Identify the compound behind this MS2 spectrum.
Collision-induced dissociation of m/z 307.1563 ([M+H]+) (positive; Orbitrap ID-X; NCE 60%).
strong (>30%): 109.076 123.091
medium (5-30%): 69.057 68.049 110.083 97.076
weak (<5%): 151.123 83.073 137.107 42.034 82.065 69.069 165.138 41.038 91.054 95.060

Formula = C17H23ClN2O
Smiles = c1(CCCCCOc2ccc(C)cc2Cl)c(C)n[nH]c1C
Name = 2-chloro-4-methylphenyl 5-(3,5-dimethyl-1H-pyrazol-4-yl)pentyl ether
